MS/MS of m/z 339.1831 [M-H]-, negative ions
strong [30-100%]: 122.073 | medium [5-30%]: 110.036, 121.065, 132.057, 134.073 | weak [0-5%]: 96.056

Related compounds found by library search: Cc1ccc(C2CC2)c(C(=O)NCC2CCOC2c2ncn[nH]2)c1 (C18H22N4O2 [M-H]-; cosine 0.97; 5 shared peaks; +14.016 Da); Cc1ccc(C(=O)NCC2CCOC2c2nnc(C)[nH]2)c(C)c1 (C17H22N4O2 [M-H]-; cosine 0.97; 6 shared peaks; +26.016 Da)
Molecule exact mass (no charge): 340.1899
MolecularFormula: C19H24N4O2
Elucidated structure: Cc1ccc(C2CC2)c(C(=O)NCC2CCOC2c2nnc(C)[nH]2)c1
Any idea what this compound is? 2-cyclopropyl-5-methyl-N-{[(2S,3S)-2-(5-methyl-4H-1,2,4-triazol-3-yl)oxolan-3-yl]methyl}benzamide
MS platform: Bruker timsTOF Pro 2
Energy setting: 60 eV
Collision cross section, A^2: 185.9
